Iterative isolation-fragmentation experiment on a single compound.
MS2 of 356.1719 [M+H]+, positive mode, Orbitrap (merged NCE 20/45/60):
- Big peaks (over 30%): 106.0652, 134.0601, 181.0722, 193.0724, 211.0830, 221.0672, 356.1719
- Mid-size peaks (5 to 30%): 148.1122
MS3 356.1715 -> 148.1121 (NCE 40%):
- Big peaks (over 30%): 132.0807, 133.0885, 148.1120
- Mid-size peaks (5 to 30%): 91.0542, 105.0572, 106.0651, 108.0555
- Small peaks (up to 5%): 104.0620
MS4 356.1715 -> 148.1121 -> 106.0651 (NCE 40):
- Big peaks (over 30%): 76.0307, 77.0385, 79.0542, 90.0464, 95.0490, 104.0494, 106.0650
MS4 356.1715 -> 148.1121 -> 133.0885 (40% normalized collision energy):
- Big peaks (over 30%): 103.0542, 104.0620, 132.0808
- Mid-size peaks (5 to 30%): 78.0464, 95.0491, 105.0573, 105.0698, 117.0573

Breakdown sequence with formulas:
C18H22N5O3+ -(C8H8N4O3)-> C10H14N+ -(C3H6)-> C7H8N+
C18H22N5O3+ -(C8H8N4O3)-> C10H14N+ -(CH3)-> C9H11N+
- What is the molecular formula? C18H21N5O3
- What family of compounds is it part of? Purines and purine derivatives
- Suggested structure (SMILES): CC(C)c1ccc(NC(=O)Cn2cnc3c2c(=O)n(C)c(=O)n3C)cc1
- Exam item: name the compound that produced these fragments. 7H-Purine-7-acetamide, 1,2,3,6-tetrahydro-1,3-dimethyl-N-[4-(1-methylethyl)phenyl]-2,6-dioxo-
